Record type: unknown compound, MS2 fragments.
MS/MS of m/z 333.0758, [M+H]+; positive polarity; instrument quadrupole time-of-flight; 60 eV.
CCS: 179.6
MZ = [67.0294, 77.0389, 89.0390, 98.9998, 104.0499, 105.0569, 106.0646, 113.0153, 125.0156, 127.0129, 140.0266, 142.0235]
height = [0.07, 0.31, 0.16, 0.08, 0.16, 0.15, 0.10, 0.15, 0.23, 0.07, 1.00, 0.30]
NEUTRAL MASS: 332.0676
PRECURSOR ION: C15H14ClN4O3+
FRAGMENTS: 140.0266 C7H7ClN+, 125.0156 C7H6Cl+, 113.0153 C6H6Cl+, 106.0646 C7H8N+, 105.0569 C7H7N+, 104.0499 C7H6N+, 89.0390 C7H5+, 77.0389 C6H5+
DIAGNOSTIC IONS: 125.0156 = chlorobenzyl, 77.0389 = phenyl
FORMULA: C15H13ClN4O3
RDBE: 11
GROUPS: amide; benzene ring; aryl chloride
SMILES: Cc1cc(Cl)ccc1NC(=O)c1nn(C)c(=O)c2noc(C)c12
